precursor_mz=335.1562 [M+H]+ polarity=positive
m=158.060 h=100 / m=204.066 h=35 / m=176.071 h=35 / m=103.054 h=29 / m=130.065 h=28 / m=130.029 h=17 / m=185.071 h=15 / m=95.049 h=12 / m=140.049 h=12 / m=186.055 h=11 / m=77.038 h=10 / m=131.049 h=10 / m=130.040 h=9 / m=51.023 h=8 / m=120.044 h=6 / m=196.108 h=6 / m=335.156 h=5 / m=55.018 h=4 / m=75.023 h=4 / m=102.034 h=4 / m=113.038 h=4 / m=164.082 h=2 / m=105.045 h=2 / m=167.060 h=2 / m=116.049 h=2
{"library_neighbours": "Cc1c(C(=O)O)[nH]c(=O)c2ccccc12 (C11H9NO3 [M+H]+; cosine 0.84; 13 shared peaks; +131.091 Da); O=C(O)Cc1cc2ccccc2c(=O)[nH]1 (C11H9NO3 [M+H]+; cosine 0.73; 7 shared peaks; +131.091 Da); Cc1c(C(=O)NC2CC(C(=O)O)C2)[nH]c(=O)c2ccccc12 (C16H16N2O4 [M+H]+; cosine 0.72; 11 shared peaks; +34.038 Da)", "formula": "C18H20F2N2O2", "fragments": "185.071 C11H9N2O+; 158.060 C10H8NO+; 130.065 C9H8N+", "smiles": "Cc1c(C(=O)NC2CCC(C(F)F)CC2)[nH]c(=O)c2ccccc12", "instrument": "Orbitrap ID-X, MSn scans merged into one pseudo-MS2", "collision_energy": "NCE 20/30/40/60 merged"}
